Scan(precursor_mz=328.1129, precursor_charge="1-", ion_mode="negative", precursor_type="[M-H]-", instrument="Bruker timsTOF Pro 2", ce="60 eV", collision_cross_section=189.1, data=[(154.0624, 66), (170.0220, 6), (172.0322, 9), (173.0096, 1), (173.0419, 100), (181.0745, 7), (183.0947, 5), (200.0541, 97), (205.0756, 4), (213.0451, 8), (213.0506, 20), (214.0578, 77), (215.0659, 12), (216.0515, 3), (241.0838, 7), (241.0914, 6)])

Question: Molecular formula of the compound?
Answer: C17H19N3O2S
Question: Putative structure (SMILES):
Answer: O=C(Nc1nc(-c2ccc3c(c2)CCC3)cs1)C1COCCN1
Question: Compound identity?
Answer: N-[4-(2,3-dihydro-1H-inden-5-yl)-1,3-thiazol-2-yl]morpholine-3-carboxamide
